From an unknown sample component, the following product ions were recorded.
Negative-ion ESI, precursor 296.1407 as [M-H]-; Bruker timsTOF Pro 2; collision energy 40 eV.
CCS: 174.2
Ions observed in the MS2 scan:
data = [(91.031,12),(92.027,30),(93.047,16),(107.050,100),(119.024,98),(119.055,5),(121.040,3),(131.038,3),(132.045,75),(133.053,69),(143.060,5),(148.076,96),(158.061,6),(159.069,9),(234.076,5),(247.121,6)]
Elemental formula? C17H19N3O2. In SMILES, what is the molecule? COc1cccc(C2CCCN2C(=O)Nc2cccnc2)c1. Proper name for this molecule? 2-(3-methoxyphenyl)-N-(pyridin-3-yl)pyrrolidine-1-carboxamide.
